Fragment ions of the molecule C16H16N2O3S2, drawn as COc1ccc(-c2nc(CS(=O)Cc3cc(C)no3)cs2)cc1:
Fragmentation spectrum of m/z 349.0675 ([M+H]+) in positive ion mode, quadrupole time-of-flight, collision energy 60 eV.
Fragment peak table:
134.060 / 100
205.056 / 41
190.033 / 16
70.996 / 12
119.037 / 7
162.038 / 5
133.053 / 4
91.042 / 3
72.003 / 2
Ion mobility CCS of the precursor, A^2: 173.5
